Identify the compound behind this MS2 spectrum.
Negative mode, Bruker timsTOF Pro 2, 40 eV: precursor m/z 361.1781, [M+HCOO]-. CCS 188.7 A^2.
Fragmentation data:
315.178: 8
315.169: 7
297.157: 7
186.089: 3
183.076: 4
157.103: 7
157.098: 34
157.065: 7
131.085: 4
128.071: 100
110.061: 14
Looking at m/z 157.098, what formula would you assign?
C7H13N2O2-
Which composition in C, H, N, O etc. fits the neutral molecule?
C18H24N2O3
Notes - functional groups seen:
amide; benzene ring
Annotation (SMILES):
NC(=O)C1(CNC(=O)Cc2ccc3c(c2)CCC3)CCOCC1
